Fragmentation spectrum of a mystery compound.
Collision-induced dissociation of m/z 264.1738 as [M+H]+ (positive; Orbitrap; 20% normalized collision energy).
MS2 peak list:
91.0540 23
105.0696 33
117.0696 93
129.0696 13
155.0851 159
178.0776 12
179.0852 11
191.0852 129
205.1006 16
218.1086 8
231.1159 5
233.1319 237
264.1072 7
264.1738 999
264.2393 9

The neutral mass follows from [M+H]+ as 264.1738 - 1.0073 = 263.1665 Da.
With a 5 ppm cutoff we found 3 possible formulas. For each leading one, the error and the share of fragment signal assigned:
C11H25N3O2S -0.9 ppm, 1%
C9H19F2N7 -1.8 ppm, 59%
C19H21N -3.3 ppm, 99%
Result: C19H21N explains the most MS/MS signal at -3.3 ppm, RDBE 10.
My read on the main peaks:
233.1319 C18H17+, loss of methylamine (CH5N)
191.0852 C15H11+, loss of C4H11N
155.0851 C12H11+, loss of C7H11N
117.0696 C9H9+, loss of C10H13N
105.0696 C8H9+, loss of C11H13N
Substructures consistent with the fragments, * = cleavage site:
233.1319 *CCCC1c2ccccc2C=Cc2ccccc21
191.0852 *C1c2ccccc2C=Cc2ccccc21
Identified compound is protriptyline; C19H21N; c1ccc2c(c1)C=Cc1ccccc1C2CCCNC
